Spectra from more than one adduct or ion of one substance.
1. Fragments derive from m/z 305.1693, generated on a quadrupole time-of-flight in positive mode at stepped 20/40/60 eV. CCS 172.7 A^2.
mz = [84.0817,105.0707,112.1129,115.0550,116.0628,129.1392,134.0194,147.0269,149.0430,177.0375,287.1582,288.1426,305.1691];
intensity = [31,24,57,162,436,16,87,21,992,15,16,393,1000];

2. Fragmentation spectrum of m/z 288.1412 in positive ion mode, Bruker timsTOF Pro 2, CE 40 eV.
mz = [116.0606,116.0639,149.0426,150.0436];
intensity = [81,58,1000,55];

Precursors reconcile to 304.1620 from 305.1693 as [M+H]+, 304.1605 from 288.1412 as [M+H-NH3]+.
Elemental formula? C17H24N2OS. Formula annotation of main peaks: from the [M+H-NH3]+ precursor, 149.0426 C9H9S+; 116.0606 C9H8+. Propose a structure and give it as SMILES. NCCC1CCCCN1C(=O)C1CCSc2ccccc21.
